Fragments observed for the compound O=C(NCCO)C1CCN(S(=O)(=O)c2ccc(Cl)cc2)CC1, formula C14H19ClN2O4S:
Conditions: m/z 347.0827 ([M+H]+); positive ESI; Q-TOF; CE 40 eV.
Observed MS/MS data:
82.065 [0.16] [C5H8N+], 98.060 [0.03] [C5H8NO+], 111.000 [0.49] [C6H4Cl+], 112.076 [0.03] [C6H10NO+], 139.007 [0.06], 174.962 [1.00] [C6H4ClO2S+], 203.988 [0.30] [C7H7ClNO2S+], 258.035 [0.15] [C11H13ClNO2S+]
Collision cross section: 173.7
